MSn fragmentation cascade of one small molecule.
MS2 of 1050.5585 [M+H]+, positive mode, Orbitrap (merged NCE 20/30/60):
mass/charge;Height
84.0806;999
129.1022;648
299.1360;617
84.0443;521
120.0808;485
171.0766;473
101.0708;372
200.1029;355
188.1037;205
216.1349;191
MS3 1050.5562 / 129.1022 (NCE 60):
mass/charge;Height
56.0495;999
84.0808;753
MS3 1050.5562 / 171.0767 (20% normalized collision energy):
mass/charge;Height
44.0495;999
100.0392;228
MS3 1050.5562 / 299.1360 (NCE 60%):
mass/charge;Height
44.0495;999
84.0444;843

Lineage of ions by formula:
C46H76N13O15+, minus C40H63N11O14 gives C6H13N2O+
C46H76N13O15+, minus C39H65N11O12 gives C7H11N2O3+
Formula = C46H75N13O15
Smiles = CC(=O)NCC(=O)NC(C)C(=O)NC(CCC(N)=O)C(=O)NC(Cc1ccccc1)C(=O)NC(CO)C(=O)NC(CCCCN)C(=O)NC(C(=O)NC(C)C(=O)NC(C)C(=O)NC(CCCCN)C(=O)O)C(C)O
